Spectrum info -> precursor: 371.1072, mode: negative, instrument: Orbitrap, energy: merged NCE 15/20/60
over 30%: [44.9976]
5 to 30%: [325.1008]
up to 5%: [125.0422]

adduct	[M+HCOO]-
candidate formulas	C18H18N2O2S (+0.3 ppm), C26H14 (-1.7 ppm), C11H21ClFN4O2P (+4.7 ppm), C15H16F6O (-4.7 ppm); 31 CHNOPSFCl formulas within 5 ppm
formula	C18H18N2O2S
fragments	325.1008 C18H17N2O2S-
rdbe	11
smiles	Cc1ccsc1CCC(=O)NCc1cncc(-c2ccoc2)c1
